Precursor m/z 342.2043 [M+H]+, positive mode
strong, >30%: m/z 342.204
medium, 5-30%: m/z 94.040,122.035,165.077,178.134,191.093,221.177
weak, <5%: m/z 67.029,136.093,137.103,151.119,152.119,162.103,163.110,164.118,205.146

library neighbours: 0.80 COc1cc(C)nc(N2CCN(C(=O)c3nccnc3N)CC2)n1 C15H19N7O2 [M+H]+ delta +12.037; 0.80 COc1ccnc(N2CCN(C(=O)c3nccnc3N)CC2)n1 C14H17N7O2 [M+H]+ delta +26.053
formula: C17H23N7O
precursor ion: C17H24N7O+
fragments: 221.177 C12H21N4+, 178.134 C10H16N3+, 94.040 C4H4N3+
smiles: Cc1cc(N2CCN(C(=O)c3nccnc3N)CC2)nc(C(C)C)n1
name: 3-{4-[6-methyl-2-(propan-2-yl)pyrimidin-4-yl]piperazine-1-carbonyl}pyrazin-2-amine
instrument: Bruker timsTOF Pro 2
collision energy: 20/40/60 eV combined
ccs: 188.7
